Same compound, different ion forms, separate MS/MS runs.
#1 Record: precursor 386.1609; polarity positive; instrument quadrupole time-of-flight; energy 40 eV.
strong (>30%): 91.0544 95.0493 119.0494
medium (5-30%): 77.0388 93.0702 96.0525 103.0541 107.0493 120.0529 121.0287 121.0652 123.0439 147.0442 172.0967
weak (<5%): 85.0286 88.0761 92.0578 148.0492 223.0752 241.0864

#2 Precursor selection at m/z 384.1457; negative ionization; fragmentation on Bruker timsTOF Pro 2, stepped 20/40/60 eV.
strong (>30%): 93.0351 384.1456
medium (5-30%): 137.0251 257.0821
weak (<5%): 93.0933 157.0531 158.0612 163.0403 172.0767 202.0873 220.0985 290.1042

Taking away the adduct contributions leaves 385.1536 from 386.1609 as [M+H]+, 385.1530 from 384.1457 as [M-H]-.
Q: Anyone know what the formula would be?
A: C21H23NO6
Q: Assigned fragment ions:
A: from the [M-H]- precursor, 290.1042 C15H16NO5-; 257.0821 C15H13O4-; 220.0985 C12H14NO3-; 137.0251 C7H5O3-; 93.0351 C6H5O-
Q: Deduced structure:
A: O=C(O)CC1CN(C(=O)c2ccccc2OCCOc2ccccc2)CCO1
